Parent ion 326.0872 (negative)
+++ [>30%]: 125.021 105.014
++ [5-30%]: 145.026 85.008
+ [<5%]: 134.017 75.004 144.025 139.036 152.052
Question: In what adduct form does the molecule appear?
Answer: [M-H]-
Question: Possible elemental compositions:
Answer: C13H12F3N5O2 (+0.5 ppm), C18H15ClFN3 (+1.9 ppm), C12H17ClF3N3O2 (-5.1 ppm); 61 CHNOPSFCl formulas within 10 ppm
Question: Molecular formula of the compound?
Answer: C13H12F3N5O2
Question: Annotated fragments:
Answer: 145.026 C7H4F3-, 125.021 C7H3F2-, 105.014 C7H2F-
Question: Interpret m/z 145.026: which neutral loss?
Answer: C6H7N5O2
Question: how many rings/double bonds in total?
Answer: 9
Question: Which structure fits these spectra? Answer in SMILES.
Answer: FC(F)c1ccc(C(=O)N2CCOCC2c2nnn[nH]2)cc1F
Question: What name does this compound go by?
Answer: 4-[4-(difluoromethyl)-3-fluorobenzoyl]-3-(1H-1,2,3,4-tetrazol-5-yl)morpholine
Question: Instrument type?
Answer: Bruker timsTOF Pro 2
Question: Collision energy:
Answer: 60 eV
Question: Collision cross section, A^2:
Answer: 170.8
